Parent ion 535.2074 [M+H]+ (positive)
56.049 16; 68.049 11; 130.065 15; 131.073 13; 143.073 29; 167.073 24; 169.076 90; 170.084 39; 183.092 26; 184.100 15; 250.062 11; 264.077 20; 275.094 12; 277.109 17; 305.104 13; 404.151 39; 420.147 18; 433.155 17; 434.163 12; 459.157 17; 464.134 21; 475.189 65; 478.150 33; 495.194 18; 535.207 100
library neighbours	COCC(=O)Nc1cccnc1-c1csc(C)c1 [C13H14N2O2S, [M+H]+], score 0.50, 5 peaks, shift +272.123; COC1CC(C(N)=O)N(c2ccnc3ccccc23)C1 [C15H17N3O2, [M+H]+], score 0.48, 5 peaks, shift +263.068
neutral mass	534.1991
candidate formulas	C29H29F2N4O2P (+0.9 ppm), C28H25F3N6O2 (+1.9 ppm), C24H40Cl2N4OS2 (-3.6 ppm); 225 CHNOPSFCl formulas within 5 ppm
formula	C28H25F3N6O2
groups	methoxy, secondary amine, aniline nitrogen, benzene ring, pyridine, piperazine, imidazole
smiles	COc1ccc(-c2ccc3ncc4c(c3c2)n(-c2ccc(N3CCNCC3)c(C(F)(F)F)c2)c(=O)n4C)cn1
instrument	Orbitrap ID-X
collision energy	NCE 20/60 merged
